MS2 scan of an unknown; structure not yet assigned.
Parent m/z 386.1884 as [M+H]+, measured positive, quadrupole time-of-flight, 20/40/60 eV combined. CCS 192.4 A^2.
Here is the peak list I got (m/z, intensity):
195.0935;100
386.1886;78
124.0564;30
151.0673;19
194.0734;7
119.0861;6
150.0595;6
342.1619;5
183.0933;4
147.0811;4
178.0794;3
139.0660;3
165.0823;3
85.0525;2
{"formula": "C21H24FN3O3", "smiles": "O1CCN(c2ncc(CNC(=O)C3Cc4cc(C)c(C)cc4O3)cc2F)CC1"}
